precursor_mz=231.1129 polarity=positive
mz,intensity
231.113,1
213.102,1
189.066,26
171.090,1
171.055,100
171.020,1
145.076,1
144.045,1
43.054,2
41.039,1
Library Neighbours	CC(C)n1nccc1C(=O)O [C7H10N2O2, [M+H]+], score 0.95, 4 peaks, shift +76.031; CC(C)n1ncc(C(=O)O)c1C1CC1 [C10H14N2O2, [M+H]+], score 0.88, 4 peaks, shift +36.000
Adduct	[M+H]+
Formula	C13H14N2O2
Fragments	189.066 C10H9N2O2+, 171.055 C10H7N2O+
Smiles	CC(C)n1ncc(C(=O)O)c1-c1ccccc1
Name	5-phenyl-1-(propan-2-yl)-1H-pyrazole-4-carboxylic acid
Instrument	Orbitrap ID-X
Collision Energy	NCE 30
